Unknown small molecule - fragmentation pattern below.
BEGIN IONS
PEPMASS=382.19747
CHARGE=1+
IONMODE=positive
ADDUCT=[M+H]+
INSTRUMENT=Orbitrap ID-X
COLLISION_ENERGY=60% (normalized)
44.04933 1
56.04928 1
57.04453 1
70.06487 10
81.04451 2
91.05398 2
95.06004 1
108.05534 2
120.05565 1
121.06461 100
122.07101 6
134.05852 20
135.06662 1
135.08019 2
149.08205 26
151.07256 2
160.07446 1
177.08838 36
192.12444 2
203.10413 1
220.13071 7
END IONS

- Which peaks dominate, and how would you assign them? 220.13071 C9H14N7+; 177.08838 C7H9N6+; 121.06461 C8H9O+; 70.06487 C4H8N+
- Determine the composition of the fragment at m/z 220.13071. C9H14N7+
- what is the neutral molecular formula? C19H23N7O2
- Double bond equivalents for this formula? 12
- Best-matching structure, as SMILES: COc1ccc(CCC(=O)N2CCN(c3ncnc4c3nnn4C)CC2)cc1
